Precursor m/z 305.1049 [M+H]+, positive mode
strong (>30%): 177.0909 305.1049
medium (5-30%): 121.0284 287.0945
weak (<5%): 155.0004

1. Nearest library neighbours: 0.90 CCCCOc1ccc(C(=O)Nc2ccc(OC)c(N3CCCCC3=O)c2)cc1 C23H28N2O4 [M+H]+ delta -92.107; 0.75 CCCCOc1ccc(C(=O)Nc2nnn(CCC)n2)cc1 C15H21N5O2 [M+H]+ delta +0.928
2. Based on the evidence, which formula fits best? C16H17ClN2O2
3. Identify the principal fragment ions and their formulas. 287.0945 C16H16ClN2O+; 177.0909 C11H13O2+; 121.0284 C7H5O2+
4. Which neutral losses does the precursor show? H2O (water) to 287.0945
5. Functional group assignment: amide; benzene ring; pyridine; aryl chloride
6. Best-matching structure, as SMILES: c1cc(NC(=O)c2ccc(OCCCC)cc2)ncc1Cl
7. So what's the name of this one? 4-butoxy-N-(5-chloropyridin-2-yl)benzamide
8. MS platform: Orbitrap ID-X
9. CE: 20% (normalized)
